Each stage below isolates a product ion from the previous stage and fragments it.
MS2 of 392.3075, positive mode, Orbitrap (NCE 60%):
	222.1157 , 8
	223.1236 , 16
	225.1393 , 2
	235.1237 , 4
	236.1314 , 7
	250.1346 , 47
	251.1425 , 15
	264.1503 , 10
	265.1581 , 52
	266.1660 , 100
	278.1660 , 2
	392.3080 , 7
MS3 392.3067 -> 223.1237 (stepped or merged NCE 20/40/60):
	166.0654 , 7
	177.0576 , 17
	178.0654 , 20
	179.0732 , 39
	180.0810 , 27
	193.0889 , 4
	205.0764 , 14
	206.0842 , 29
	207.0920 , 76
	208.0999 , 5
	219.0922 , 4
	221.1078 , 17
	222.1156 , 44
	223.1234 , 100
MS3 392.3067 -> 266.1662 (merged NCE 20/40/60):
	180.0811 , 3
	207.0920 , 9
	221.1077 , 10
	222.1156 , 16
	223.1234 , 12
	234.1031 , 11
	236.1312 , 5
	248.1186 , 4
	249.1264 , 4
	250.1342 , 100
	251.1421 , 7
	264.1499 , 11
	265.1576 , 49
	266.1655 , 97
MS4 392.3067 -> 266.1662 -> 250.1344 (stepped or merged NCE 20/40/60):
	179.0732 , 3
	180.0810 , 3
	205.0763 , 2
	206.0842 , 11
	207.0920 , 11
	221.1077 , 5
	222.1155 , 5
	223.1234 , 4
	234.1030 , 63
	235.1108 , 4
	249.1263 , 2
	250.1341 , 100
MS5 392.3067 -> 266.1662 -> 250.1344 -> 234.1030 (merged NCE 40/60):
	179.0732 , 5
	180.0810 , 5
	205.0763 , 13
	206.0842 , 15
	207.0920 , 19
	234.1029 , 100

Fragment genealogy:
C26H38N3+ -(C11H23N)-> C15H15N2+
C26H38N3+ -(C9H18)-> C17H20N3+ -(CH4)-> C16H16N3+ -(CH4)-> C15H12N3+
Q: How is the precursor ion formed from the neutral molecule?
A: [M]+
Q: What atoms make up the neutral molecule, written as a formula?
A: C26H38N3+
Q: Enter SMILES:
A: [n+]1(CCCCCCCCC)c2cc(N(C)C)ccc2cc2ccc(N(C)C)cc21
